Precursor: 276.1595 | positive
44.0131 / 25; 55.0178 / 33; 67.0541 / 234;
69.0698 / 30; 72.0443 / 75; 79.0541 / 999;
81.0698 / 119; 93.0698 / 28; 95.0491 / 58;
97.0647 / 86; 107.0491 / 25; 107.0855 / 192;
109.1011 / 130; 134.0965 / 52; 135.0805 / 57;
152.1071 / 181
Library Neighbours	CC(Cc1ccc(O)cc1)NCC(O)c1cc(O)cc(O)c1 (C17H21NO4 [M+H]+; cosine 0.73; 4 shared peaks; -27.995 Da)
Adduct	[M+H]+
Formula	C16H21NO3
Groups	carboxylic acid; amide
Smiles	C1C2C=CC(CC2)C1C(=O)NC1C=CCC(C(=O)O)C1
Instrument	Orbitrap ID-X
Collision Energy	NCE 60%
